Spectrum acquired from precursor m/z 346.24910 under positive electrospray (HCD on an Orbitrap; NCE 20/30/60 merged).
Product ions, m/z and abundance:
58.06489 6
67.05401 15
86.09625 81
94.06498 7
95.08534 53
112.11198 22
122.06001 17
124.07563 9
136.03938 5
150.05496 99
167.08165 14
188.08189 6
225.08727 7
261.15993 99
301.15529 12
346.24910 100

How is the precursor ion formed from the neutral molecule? [M+H]+
What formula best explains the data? C20H31N3O2
Structure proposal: COc1ccc(CC(=O)NCC2(N3CCCCC3)CCCCC2)nc1
